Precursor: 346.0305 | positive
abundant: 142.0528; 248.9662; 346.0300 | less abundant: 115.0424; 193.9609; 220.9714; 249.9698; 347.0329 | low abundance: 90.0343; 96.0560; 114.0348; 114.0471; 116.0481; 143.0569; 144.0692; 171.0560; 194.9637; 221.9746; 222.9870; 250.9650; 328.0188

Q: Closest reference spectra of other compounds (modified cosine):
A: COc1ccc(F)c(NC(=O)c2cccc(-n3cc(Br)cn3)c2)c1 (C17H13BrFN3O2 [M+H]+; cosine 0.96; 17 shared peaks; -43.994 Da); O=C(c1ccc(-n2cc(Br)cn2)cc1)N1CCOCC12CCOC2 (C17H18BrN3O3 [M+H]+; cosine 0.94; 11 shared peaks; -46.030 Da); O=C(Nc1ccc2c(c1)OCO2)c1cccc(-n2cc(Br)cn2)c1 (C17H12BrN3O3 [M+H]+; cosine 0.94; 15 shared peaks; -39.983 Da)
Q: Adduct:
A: [M+H]+
Q: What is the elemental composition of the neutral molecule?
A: C14H12BrN5O
Q: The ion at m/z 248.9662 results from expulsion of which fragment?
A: C4H7N3
Q: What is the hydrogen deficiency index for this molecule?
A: 11
Q: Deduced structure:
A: c1c(NC(=O)c2ccc(-n3cc(Br)cn3)cc2)cnn1C
Q: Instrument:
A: Bruker timsTOF Pro 2
Q: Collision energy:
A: 20/40/60 eV combined
Q: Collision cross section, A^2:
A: 183.7
